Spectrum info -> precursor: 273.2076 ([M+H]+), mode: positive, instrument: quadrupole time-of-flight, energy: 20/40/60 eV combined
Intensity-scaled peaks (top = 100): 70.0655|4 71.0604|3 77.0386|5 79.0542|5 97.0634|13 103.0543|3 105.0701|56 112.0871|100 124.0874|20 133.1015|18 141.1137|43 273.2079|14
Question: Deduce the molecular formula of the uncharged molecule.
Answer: C16H24N4
Question: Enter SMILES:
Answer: CCc1nnc(CNC(CC)c2ccc(C)cc2)n1C
